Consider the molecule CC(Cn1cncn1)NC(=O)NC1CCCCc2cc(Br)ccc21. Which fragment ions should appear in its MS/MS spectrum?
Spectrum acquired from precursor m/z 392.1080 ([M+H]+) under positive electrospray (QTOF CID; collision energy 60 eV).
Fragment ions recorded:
101.072  32%; 128.063  10%; 129.071  100%; 143.086  4%; 144.094  45%
Collision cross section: 177.5
